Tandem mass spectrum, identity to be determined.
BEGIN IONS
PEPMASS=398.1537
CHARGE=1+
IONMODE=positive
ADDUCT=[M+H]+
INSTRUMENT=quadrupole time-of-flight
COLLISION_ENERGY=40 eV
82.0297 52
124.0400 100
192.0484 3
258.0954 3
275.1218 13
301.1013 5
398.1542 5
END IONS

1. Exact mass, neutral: 397.1460
2. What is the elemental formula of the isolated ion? C21H24N3O3S+
3. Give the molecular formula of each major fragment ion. 301.1013 C16H17N2O2S+, 275.1218 C15H19N2OS+, 258.0954 C15H16NOS+, 124.0400 C6H6NO2+, 82.0297 C4H4NO+
4. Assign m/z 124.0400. C6H6NO2+
5. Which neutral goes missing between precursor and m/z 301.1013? C5H7NO
6. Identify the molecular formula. C21H23N3O3S
7. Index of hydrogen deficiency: 12
8. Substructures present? amide, methoxy, benzene ring, piperidine, thiazole
9. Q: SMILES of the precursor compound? c1sc(C2CCN(C(=O)c3c(C)noc3C)CC2)nc1-c1ccccc1OC
